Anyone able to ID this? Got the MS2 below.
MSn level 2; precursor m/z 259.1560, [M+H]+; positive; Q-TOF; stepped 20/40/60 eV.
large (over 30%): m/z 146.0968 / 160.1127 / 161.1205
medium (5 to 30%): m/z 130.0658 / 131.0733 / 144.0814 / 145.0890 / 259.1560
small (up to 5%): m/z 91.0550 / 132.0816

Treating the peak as [M+H]+ leaves a neutral of 259.1560 - 1.0073 = 258.1487 Da.
10 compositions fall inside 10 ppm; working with C14H18N4O (+2.6 ppm; RDBE 8).
Reading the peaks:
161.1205 C11H15N+, loss of C3H4N3O
160.1127 C11H14N+, loss of C3H5N3O
146.0968 C10H12N+, loss of C4H7N3O
145.0890 C10H11N+, loss of C4H8N3O
144.0814 C10H10N+, loss of C4H9N3O
131.0733 C9H9N+, loss of C5H10N3O
130.0658 C9H8N+, loss of C5H11N3O
Fragment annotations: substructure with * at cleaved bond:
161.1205 *N1CCCc2ccc(C)c(C)c21
160.1127 *N1CCCc2ccc(C)c(C)c21
Solution: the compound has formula C14H18N4O and SMILES Cc1ccc2c(c1C)N(Cc1nc(=O)[nH][nH]1)CCC2.
